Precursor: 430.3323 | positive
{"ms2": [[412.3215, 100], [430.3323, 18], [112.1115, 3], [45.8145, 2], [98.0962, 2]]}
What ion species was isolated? [M+H]+
Neutral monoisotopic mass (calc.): 429.3243
What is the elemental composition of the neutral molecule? C27H43NO3
Assign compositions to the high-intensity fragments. 412.3215 C27H42NO2+
Losses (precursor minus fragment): H2O (water) to 412.3215
Suggested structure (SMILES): C12CC3C(CCC4C3CN3CC(C)CCC3C4(C)O)C1CC(=O)C1CC(O)CCC12C
Isolated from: Fritillaria thunbergii, Fritillaria cirrhosa, Fritillaria eduardii, Fritillaria ebeiensis, among others
MS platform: Orbitrap ID-X
Energy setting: NCE 45%
